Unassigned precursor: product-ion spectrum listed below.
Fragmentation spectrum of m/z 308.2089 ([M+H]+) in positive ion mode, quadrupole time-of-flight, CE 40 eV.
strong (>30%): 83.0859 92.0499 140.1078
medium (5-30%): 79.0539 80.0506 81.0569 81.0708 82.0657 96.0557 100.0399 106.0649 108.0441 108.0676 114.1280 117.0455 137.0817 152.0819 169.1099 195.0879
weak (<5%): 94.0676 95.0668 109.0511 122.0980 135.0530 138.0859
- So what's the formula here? C15H25N5O2
- Note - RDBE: 6
- 2D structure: COC1CN(C(=O)N(C)C2CCCCC2)CC1c1c[nH]nn1
